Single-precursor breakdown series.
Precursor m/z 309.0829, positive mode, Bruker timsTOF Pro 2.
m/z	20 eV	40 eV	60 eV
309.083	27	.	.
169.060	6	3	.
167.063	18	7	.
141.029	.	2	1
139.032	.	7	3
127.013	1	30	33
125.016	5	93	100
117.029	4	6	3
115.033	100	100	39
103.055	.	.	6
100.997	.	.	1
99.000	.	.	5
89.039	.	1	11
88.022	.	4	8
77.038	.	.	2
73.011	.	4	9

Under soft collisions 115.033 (C4H7N2S+) leads; under hard collisions 125.016 (C7H6Cl+) leads.
Adduct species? [M+H]+
Major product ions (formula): 167.063 C8H11N2S+, 125.016 C7H6Cl+, 115.033 C4H7N2S+, 89.039 C7H5+
Empirical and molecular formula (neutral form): C15H17ClN2OS
Structural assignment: Cc1csc(NC(=O)C(c2ccc(Cl)cc2)C(C)C)n1
